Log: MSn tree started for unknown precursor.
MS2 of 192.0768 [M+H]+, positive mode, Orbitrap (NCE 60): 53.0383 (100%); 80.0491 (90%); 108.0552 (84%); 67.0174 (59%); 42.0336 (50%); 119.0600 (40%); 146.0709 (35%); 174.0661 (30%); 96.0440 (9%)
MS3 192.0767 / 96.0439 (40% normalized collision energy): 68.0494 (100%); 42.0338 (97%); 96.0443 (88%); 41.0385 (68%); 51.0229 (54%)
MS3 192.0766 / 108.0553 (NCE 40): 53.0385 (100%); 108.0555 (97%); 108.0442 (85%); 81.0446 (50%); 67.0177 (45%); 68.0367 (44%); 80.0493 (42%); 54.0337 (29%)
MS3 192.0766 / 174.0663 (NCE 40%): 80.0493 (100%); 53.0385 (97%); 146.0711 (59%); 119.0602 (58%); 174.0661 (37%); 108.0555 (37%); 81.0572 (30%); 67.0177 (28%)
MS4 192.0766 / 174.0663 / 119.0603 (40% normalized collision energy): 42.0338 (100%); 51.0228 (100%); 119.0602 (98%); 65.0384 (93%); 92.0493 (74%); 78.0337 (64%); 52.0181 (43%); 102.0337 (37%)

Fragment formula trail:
C9H10N3O2+, minus H2O gives C9H8N3O+, minus C2HNO gives C7H7N2+
- Which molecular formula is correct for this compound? C9H9N3O2
- Name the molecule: 5,7-dimethylpyrazolo[1,5-a]pyrimidine-6-carboxylic acid
- Structure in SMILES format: Cc1nc2ccnn2c(C)c1C(=O)O
